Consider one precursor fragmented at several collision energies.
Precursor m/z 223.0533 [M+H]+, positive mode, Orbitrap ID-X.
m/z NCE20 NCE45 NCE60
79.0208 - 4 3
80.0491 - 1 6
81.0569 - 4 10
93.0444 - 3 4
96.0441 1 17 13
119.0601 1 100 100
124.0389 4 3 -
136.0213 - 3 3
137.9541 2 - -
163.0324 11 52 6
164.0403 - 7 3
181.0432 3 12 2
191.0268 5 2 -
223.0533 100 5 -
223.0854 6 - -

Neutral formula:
C10H10N2O2S
Suggested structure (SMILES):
Cc1cc(C)c2c(N)c(C(=O)O)sc2n1
